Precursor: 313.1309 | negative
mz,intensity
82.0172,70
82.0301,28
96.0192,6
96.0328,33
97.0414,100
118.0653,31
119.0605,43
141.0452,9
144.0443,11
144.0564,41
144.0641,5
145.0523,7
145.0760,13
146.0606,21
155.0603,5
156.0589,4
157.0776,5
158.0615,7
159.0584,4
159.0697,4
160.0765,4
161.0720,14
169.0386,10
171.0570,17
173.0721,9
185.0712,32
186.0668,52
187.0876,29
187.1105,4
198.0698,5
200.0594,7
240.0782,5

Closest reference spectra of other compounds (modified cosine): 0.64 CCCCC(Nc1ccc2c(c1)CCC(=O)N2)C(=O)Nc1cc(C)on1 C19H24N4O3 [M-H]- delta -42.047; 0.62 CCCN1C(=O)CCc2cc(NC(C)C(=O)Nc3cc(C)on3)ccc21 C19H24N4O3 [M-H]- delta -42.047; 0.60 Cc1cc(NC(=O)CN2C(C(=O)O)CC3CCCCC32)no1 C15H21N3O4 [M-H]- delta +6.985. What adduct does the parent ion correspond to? [M-H]-. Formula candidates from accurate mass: C16H18N4O3 (+0.9 ppm), C9H18N10OS (-1.3 ppm), C11H21F3N4OS (-2.0 ppm), C16H26O2S2 (+2.4 ppm), C16H18F4N2 (-7.8 ppm); 40 CHNOPSFCl formulas within 10 ppm. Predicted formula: C16H18N4O3. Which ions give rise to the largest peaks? 187.0876 C11H11N2O-, 186.0668 C10H8N3O-, 185.0712 C11H9N2O-, 119.0605 C7H7N2-, 118.0653 C8H8N-, 97.0414 C4H5N2O-, 96.0328 C4H4N2O-, 82.0172 C3H2N2O-. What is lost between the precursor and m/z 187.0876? C5H6N2O2. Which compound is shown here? N-(5-methyl-1,2-oxazol-3-yl)-2-[(2-oxo-1,2,3,4-tetrahydroquinolin-7-yl)amino]propanamide. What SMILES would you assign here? Cc1cc(NC(=O)C(C)Nc2ccc3c(c2)NC(=O)CC3)no1. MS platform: Bruker timsTOF Pro 2. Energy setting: 60 eV. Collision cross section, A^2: 185.6.
